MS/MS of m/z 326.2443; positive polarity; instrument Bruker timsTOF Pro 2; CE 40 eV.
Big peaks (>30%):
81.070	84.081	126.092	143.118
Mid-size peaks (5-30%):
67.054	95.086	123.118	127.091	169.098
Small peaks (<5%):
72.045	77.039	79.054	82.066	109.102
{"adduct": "[M+H]+", "neutral_mass": "325.2365", "formula": "C17H31N3O3", "fragments": "126.092 C7H12NO+; 84.081 C5H10N+; 81.070 C6H9+", "groups": "amide, alcohol, urea, piperidine", "smiles": "CC(=O)N1CCC(NC(=O)NCC2(C(C)CCO)CCC2)CC1"}
